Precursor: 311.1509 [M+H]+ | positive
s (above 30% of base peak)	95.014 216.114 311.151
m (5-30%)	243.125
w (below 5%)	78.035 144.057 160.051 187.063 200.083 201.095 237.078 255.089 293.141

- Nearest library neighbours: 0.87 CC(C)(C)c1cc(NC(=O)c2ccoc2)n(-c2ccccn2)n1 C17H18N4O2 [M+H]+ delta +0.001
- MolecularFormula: C17H18N4O2
- Present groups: amide, pyridine, furan, pyrazole
- Putative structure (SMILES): CC(C)(C)c1cc(NC(=O)c2ccco2)n(-c2ccccn2)n1
- Which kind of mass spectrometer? Bruker timsTOF Pro 2
- Energy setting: stepped 20/40/60 eV
- Collision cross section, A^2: 176.2
